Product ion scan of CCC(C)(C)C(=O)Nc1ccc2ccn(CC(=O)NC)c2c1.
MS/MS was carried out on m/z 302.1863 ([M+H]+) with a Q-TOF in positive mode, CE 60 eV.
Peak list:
91.054[0.10]; 101.039[0.06] [C8H5+]; 117.058[0.20] [C8H7N+]; 118.065[0.28] [C8H8N+]; 128.050[0.70] [C9H6N+]; 132.069[0.06] [C8H8N2+]; 144.069[0.23] [C9H8N2+]; 145.077[1.00] [C9H9N2+]
